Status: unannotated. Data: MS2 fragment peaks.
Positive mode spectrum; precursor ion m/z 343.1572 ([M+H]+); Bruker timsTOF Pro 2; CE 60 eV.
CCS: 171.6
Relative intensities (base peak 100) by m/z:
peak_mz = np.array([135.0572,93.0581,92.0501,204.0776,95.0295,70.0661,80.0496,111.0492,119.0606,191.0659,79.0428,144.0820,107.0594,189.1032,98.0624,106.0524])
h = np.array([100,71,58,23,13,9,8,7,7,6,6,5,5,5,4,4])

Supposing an [M+H]+ ion, M works out to 343.1572 - 1.0073 = 342.1499 Da.
57 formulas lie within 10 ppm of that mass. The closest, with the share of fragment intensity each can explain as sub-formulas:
C11H19FN10S +0.1 ppm, 99%
C15H20F2N4O3 -1.2 ppm, 99%
C18H19FN4O2 +2.1 ppm, 97%
C16H24FN2O3P -2.7 ppm, 97%
C13H20ClFN8 +4.6 ppm, 99%
Fragment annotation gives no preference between C18H19FN4O2 and C11H19FN10S; C18H19FN4O2 is the formula (+2.1 ppm, RDBE 11).
Going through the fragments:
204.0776 C10H10N3O2+, loss of C8H10FN
119.0606 C7H7N2+, loss of C11H13FN2O2
111.0492 C6H6FN+, loss of C12H14N3O2
107.0594 C6H7N2+, loss of C12H13FN2O2
95.0295 C6H4F+, loss of C12H16N4O2
80.0496 C5H6N+, loss of C13H14FN3O2
70.0661 C4H8N+, loss of C14H12FN3O2
The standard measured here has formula C18H19FN4O2 and structure C1CCC(NC(=O)NCc2ccncc2)C(=O)N1c1cccc(F)c1.
